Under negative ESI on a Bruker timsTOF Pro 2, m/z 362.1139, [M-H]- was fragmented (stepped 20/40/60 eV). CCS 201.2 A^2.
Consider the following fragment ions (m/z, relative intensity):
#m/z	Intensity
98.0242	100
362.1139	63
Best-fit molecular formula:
C20H17N3O4
Which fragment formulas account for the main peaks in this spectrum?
98.0242 C4H4NO2-
Output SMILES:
O=C(CCN1C(=O)CCC1=O)Nc1ccc(-c2nc3ccccc3o2)cc1
